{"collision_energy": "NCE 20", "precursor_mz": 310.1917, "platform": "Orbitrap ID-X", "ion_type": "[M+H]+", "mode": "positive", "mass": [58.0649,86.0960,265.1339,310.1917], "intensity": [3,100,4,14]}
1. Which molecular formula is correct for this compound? C19H23N3O
2. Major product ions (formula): 265.1339 C17H17N2O+, 86.0960 C5H12N+, 58.0649 C3H8N+
3. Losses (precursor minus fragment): C2H7N (dimethylamine or ethylamine) to 265.1339
4. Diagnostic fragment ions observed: 58.0649 = dimethyliminium
5. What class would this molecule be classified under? Indazoles
6. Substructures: tertiary amine, benzene ring, pyrazole
7. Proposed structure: CN(C)CCCOc1nn(Cc2ccccc2)c2ccccc12
8. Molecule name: Benzydamine
